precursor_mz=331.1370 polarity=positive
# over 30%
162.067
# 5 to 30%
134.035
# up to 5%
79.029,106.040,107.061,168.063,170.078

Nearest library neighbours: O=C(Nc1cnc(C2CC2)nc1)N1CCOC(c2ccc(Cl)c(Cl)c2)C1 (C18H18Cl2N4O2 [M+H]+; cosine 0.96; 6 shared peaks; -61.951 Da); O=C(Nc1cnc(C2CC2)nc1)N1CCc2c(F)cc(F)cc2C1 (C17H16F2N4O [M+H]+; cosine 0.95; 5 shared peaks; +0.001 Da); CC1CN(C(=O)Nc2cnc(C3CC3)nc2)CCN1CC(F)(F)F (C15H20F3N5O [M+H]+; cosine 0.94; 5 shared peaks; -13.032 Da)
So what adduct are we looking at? [M+H]+
Formulas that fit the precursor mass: C14H25F3OS2 (-0.5 ppm), C19H20ClFN2 (-0.5 ppm), C13H28Cl2N2OS (-0.7 ppm), C17H16F2N4O (+1.5 ppm), C16H26O3S2 (-7.9 ppm); 59 CHNOPSFCl formulas within 10 ppm
Give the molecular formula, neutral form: C17H16F2N4O
Assign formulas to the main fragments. 162.067 C8H8N3O+, 134.035 C6H4N3O+
Structure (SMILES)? O=C(Nc1cnc(C2CC2)nc1)N1CCc2c(F)ccc(F)c2C1
Which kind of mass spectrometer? Bruker timsTOF Pro 2
Which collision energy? 40 eV
CCS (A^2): 183.2
